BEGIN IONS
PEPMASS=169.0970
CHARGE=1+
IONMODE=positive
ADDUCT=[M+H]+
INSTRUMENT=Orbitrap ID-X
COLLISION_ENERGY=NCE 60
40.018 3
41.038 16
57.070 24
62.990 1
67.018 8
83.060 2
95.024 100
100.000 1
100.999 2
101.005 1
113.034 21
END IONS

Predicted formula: C8H12N2O2
Elucidated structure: CC(C)Cn1ccc(C(=O)O)n1
What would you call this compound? 1-ISOBUTYL-1H-PYRAZOLE-3-CARBOXYLIC ACID
